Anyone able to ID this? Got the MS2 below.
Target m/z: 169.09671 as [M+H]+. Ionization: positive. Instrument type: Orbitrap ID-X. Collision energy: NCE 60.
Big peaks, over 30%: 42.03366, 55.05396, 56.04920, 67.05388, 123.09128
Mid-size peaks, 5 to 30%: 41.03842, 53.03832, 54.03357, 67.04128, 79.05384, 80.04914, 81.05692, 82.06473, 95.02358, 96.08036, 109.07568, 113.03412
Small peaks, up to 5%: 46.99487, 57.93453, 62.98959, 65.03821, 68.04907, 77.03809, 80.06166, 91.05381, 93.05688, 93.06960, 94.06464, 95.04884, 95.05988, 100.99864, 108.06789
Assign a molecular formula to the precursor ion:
C8H13N2O2+
Which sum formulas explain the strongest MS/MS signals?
123.09128 C7H11N2+, 109.07568 C6H9N2+, 80.04914 C5H6N+
Write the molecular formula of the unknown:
C8H12N2O2
Elucidated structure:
Cc1nn(CC(=O)O)c(C)c1C
